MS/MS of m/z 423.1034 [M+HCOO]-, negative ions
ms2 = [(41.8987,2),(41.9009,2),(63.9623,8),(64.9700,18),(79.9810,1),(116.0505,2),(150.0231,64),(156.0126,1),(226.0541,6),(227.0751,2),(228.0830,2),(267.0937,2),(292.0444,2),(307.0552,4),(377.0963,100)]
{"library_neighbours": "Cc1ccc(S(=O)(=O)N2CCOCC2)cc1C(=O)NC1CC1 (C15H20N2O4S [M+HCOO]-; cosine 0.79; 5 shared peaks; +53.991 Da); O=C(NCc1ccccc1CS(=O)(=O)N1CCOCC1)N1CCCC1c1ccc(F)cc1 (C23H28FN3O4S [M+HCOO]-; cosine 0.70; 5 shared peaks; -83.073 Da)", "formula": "C18H19FN2O4S", "neutral_losses": "CH2O2 (formic acid from the adduct) to 377.0963", "smiles": "Cc1cc(NC(=O)c2cccc(S(=O)(=O)NC3CCOC3)c2)ccc1F", "instrument": "Orbitrap ID-X, MSn scans merged into one pseudo-MS2", "collision_energy": "stepped or merged NCE 15/20/40/60"}
